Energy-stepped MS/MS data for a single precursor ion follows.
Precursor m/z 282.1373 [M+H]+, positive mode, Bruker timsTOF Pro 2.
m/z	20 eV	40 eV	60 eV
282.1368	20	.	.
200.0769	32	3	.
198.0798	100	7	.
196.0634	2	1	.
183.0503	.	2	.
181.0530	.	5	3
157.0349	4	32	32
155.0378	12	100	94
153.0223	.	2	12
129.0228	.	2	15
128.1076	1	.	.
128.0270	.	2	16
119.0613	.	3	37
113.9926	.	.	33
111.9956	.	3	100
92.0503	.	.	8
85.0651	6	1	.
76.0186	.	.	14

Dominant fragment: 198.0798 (C9H13ClN3+) at low energy, 111.9956 (C5H3ClN+) at high energy.
FRAGMENTS: 198.0798 C9H13ClN3+, 155.0378 C7H8ClN2+, 153.0223 C7H6ClN2+, 129.0228 C5H6ClN2+, 111.9956 C5H3ClN+, 76.0186 C5H2N+
FORMULA: C14H20ClN3O
SMILES: CCCCC(=O)N1CCN(c2ccc(Cl)cn2)CC1
NAME: 1-[4-(5-chloropyridin-2-yl)piperazin-1-yl]pentan-1-one
